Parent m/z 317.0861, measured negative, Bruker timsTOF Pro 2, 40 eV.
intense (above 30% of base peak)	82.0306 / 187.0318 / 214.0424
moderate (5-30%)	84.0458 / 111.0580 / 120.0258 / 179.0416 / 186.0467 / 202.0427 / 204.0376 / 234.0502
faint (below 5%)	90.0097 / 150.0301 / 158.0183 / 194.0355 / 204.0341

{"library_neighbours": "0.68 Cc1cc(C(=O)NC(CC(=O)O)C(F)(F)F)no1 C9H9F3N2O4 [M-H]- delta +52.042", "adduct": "[M-H]-", "formula": "C15H12F2N4O2", "fragments": "214.0424 C11H5FN3O-, 187.0318 C10H4FN2O-, 186.0467 C10H5FN3-", "rdbe": "11", "groups": "amide; benzene ring; pyrazole; aryl fluoride", "name": "3-(2,6-difluorophenyl)-N-[(5-methyl-1,2-oxazol-3-yl)methyl]-1H-pyrazole-4-carboxamide", "smiles": "Cc1cc(CNC(=O)c2c[nH]nc2-c2c(F)cccc2F)no1"}
